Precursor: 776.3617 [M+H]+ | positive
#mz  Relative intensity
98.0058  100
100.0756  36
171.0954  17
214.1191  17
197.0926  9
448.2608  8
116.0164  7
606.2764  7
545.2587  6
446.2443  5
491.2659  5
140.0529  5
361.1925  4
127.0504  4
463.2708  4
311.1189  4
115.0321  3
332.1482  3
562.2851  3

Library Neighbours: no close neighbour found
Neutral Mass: 775.3550
Formula: C40H53N7O5S2
Fragments: 448.2608 C27H34N3O3+, 446.2443 C27H32N3O3+, 214.1191 C9H16N3O3+, 197.0926 C9H13N2O3+, 171.0954 C8H15N2S+, 116.0164 C4H6NOS+, 100.0756 C5H10NO+, 98.0058 C4H4NS+
Groups: amide, tertiary amine, urea, carbamate, benzene ring, morpholine, thiazole
Smiles: CC(C)c1nc(CN(C)C(=O)NC(CCN2CCOCC2)C(=O)NC(CCC(Cc2ccccc2)NC(=O)OCc2cncs2)Cc2ccccc2)cs1
Name: Cobicistat
Instrument: Orbitrap ID-X
Collision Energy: NCE 30
